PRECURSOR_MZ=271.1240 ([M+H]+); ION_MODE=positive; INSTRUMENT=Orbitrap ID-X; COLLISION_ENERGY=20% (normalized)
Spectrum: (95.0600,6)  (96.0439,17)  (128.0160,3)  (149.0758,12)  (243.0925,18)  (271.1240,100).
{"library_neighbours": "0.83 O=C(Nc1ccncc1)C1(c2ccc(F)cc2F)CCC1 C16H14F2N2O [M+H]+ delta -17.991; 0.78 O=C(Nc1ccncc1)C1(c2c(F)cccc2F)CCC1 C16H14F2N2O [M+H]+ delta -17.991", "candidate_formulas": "C16H15FN2O (-0.4 ppm), C10H23ClN2O2S (-0.6 ppm), C6H13F3N8O (+1.0 ppm), C8H17ClF2N6 (-1.5 ppm), C11H15F5N2 (+4.4 ppm); 10 CHNOPSFCl formulas within 5 ppm", "formula": "C16H15FN2O", "fragments": "243.0925 C14H12FN2O+, 149.0758 C10H10F+, 96.0439 C5H6NO+, 95.0600 C5H7N2+", "neutral_losses": "C2H4 (ethylene) to 243.0925", "name": "1-(4-fluorophenyl)-N-(pyridin-4-yl)cyclobutane-1-carboxamide", "smiles": "c1(NC(=O)C2(c3ccc(F)cc3)CCC2)ccncc1"}
